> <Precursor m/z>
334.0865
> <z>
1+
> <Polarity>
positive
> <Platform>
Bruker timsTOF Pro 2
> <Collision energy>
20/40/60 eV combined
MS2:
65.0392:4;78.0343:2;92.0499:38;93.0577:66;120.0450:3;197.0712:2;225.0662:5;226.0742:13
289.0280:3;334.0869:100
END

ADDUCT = [M+H]+
NEUTRAL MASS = 333.0783
FORMULA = C15H15N3O4S
SMILES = CN(C)S(=O)(=O)c1ccc2c(c1)oc(=O)n2Cc1ccccn1
